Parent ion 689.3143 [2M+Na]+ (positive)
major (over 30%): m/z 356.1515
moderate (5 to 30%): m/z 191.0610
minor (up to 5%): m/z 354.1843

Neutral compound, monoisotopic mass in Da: 333.1623
Give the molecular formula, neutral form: C16H23N5OS
Q: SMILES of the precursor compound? CC(C)(C)n1nccc1NC(=O)NCCc1nc2c(s1)CCC2
Instrument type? Bruker timsTOF Pro 2
Collision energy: stepped 20/40/60 eV
CCS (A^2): 263.7
